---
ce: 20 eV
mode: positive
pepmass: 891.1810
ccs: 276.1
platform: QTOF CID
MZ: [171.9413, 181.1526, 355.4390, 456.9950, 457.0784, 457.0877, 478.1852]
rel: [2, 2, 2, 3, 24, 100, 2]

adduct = [2M+Na]+
formula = C19H23BrN4O3
precursor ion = C38H46Br2N8NaO6+
smiles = O=C1CN(C(=O)C2CCCN(C(=O)N3CCCC3)C2)c2ccc(Br)cc2N1
